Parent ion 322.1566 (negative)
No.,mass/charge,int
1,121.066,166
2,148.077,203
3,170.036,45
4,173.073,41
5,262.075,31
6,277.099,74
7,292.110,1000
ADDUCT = [M-H]-
CANDIDATE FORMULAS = C13H27Cl2N5 (-1.5 ppm), C19H21N3O2 (+1.5 ppm), C16H25ClF3N (+3.4 ppm), C17H26NO3P (-3.6 ppm); 28 CHNOPSFCl formulas within 10 ppm
FORMULA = C19H21N3O2
PRECURSOR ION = C19H20N3O2-
NAME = 2-{[(4-methoxy-3,5-dimethylphenyl)methyl](methyl)amino}-3,4-dihydroquinazolin-4-one
SMILES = c1c(CN(C)c2nc3ccccc3c(=O)[nH]2)cc(C)c(OC)c1C
INSTRUMENT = Bruker timsTOF Pro 2
COLLISION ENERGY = 40 eV
CCS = 187.3
